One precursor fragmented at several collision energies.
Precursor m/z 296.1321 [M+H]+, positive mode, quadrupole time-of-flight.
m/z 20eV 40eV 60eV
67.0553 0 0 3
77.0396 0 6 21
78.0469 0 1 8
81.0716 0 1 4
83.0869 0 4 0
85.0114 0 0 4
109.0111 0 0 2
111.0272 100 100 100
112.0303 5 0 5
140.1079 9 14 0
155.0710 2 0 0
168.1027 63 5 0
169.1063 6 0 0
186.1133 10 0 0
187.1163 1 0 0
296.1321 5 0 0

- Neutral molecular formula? C15H21NO3S
- Enter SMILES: CC(c1cccs1)N(C)C(=O)C1CCCC(C(=O)O)C1
